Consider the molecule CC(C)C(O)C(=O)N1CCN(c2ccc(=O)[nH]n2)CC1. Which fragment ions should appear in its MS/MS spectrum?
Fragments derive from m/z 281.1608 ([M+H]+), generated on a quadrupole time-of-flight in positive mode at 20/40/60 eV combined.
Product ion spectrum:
**Low (≤ 5 %)** 73.0649 [C4H9O+], 112.0513 [C4H6N3O+], 263.1514 [C13H19N4O2+]
**Mid (5–30 %)** 80.0137 [C4H2NO+], 97.0404 [C4H5N2O+], 164.0825 [C8H10N3O+], 207.0884 [C9H11N4O2+]
**High (> 30 %)** 138.0666 [C6H8N3O+], 181.1091 [C8H13N4O+], 281.1615 [C13H21N4O3+]
Collision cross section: 163.8
